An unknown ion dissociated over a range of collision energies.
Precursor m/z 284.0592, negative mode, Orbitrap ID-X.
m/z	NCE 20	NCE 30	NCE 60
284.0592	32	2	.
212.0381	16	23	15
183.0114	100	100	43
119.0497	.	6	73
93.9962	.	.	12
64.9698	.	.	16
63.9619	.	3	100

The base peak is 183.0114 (C8H7O3S-) when the collision energy is low and 63.9619 (O2S-) when it is high.
{"adduct": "[M-H]-", "fragments": "212.0381 C9H10NO3S-; 183.0114 C8H7O3S-; 119.0497 C8H7O-; 93.9962 CH4NO2S-; 64.9698 HO2S-; 63.9619 O2S-", "formula": "C12H15NO5S", "smiles": "CC(C(=O)O)N(C)S(=O)(=O)c1ccc2c(c1)CCO2", "name": "2-(N-methyl-2,3-dihydro-1-benzofuran-5-sulfonamido)propanoic acid"}
